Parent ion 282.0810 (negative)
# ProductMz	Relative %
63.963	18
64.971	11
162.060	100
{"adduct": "[M-H]-", "formula": "C13H17NO4S", "fragments": "162.060 C6H12NO2S-; 64.971 HO2S-; 63.963 O2S-", "smiles": "O=C(O)c1cccc(S(=O)(=O)N2CCCCCC2)c1", "instrument": "Bruker timsTOF Pro 2", "collision_energy": "40 eV", "ccs": "168.0"}
